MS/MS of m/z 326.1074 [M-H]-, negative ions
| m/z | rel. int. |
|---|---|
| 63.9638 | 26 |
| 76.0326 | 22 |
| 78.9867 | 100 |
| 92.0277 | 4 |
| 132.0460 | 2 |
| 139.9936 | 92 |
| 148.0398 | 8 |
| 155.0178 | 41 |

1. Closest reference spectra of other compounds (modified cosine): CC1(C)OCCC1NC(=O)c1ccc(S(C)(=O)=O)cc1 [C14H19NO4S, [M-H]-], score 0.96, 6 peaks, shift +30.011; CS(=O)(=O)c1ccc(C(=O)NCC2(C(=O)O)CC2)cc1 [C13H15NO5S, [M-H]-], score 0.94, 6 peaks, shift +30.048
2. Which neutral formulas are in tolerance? C15H21NO5S (+1.9 ppm), C13H23F2NO2S2 (+2.6 ppm), C16H22FNOS2 (+6.1 ppm); 49 CHNOPSFCl formulas within 10 ppm
3. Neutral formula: C15H21NO5S
4. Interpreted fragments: 155.0178 C7H7O2S-, 139.9936 C6H4O2S-, 78.9867 CH3O2S-, 76.0326 C6H4-, 63.9638 O2S-
5. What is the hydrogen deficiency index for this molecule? 6
6. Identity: 2-[N-(2,2-dimethylpropyl)-1-(4-methanesulfonylphenyl)formamido]acetic acid
7. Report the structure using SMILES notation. CC(C)(C)CN(CC(=O)O)C(=O)c1ccc(S(C)(=O)=O)cc1
8. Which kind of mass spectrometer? Bruker timsTOF Pro 2
9. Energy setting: 60 eV
10. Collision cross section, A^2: 180.1
